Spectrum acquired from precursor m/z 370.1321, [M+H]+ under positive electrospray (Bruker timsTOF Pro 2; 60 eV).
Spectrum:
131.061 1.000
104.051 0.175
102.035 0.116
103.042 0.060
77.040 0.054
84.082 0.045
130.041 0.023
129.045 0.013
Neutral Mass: 369.1244
Precursor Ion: C20H21ClN3O2+
Fragments: 104.051 C7H6N+, 103.042 C7H5N+, 102.035 C7H4N+, 84.082 C5H10N+, 77.040 C6H5+
Diagnostic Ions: 84.082 = tetrahydropyridinium (piperidine type); 77.040 = phenyl
Formula: C20H20ClN3O2
Rdbe: 12
Groups: amide; aniline nitrogen; nitrile; benzene ring; piperidine; aryl chloride
Smiles: N#Cc1cccc(NCC(=O)N2CCC(Oc3ccccc3Cl)CC2)c1
Name: 3-({2-[4-(2-chlorophenoxy)piperidin-1-yl]-2-oxoethyl}amino)benzonitrile
